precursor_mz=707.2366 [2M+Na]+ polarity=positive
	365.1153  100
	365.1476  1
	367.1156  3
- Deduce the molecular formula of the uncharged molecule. C15H22N2O5S
- MS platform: Bruker timsTOF Pro 2
- Collision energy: 40 eV
- CCS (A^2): 275.3
